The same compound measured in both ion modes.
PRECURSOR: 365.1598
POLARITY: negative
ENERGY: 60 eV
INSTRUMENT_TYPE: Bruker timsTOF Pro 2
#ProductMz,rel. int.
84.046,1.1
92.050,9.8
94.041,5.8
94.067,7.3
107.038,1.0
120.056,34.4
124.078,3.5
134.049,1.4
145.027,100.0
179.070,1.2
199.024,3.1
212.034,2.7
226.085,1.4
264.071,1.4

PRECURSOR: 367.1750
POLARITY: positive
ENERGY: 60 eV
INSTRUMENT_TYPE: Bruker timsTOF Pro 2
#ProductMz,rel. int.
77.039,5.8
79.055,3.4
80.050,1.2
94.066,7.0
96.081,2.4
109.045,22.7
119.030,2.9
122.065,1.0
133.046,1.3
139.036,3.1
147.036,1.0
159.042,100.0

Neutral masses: 366.1671 from 365.1598 as [M-H]-, 366.1677 from 367.1750 as [M+H]+.
Formula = C18H21F3N4O
Fragments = from the [M-H]- precursor, 145.027 C7H4F3-; 120.056 C6H6N3-; 94.067 C6H8N-; 94.041 C4H4N3-; 92.050 C6H6N-
Smiles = CCCC(NC(=O)C1CCc2[nH]nnc2C1)c1cccc(C(F)(F)F)c1
Name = N-{1-[3-(trifluoromethyl)phenyl]butyl}-4,5,6,7-tetrahydro-1H-1,2,3-benzotriazole-5-carboxamide
